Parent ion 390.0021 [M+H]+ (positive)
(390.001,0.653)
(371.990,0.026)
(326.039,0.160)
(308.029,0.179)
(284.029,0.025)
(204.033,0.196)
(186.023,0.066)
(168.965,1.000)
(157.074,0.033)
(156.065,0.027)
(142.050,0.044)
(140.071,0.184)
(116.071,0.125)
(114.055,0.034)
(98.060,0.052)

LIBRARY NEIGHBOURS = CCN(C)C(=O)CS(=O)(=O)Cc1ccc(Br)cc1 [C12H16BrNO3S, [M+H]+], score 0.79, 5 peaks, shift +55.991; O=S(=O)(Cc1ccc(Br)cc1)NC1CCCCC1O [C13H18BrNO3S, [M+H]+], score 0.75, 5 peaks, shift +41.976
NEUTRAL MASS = 388.9933
FORMULA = C14H16BrNO5S
PRECURSOR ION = C14H17BrNO5S+
RDBE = 7
SMILES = O=C(O)C1CCN(C(=O)CS(=O)(=O)Cc2cccc(Br)c2)C1
INSTRUMENT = Bruker timsTOF Pro 2
COLLISION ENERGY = 20 eV
CCS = 170.3
